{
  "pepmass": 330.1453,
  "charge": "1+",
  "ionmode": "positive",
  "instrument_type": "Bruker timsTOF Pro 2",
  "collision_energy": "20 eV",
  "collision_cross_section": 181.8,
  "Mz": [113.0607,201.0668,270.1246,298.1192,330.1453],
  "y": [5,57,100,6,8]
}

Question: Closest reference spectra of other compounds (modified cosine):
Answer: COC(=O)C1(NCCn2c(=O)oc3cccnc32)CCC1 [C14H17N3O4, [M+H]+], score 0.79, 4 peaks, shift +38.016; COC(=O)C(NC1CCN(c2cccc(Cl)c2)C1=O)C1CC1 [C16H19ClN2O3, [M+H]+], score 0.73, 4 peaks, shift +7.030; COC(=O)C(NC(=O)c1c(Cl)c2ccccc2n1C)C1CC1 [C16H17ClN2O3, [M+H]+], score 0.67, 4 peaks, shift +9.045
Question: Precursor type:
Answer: [M+H]+
Question: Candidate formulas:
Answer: C17H19N3O4 (+1.4 ppm), C14H23ClF3NO2 (+3.3 ppm), C11H24ClN3O6 (+8.1 ppm); 45 CHNOPSFCl formulas within 10 ppm
Question: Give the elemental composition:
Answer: C17H19N3O4
Question: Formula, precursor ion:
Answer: C17H20N3O4+
Question: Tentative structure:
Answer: COC(=O)C1(NC(=O)c2cc(=O)n(-c3ccc(C)cc3)[nH]2)CCC1
